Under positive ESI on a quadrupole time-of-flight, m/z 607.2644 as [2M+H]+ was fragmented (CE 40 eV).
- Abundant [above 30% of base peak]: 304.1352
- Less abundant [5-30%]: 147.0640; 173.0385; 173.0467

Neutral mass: 303.1271. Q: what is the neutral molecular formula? C17H18FNO3. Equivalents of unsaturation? 9. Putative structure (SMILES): COC1CC(CO)N(C(=O)c2ccc(F)c3ccccc23)C1.
